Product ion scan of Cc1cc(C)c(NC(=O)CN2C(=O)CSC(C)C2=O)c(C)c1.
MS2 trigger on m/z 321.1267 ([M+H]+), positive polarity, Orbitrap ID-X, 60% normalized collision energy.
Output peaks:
large, 30-100%: 85.0102 [C4H5S+] / 102.0368 [C4H8NS+] / 130.0317 [C5H8NOS+]. medium, 5-30%: 73.0103 [C3H5S+] / 88.0211 [C3H6NS+] / 136.1117 [C9H14N+]. small, 0-5%: 57.0570 [C3H7N+] / 58.9947 [C2H3S+] / 121.0882 [C8H11N+].
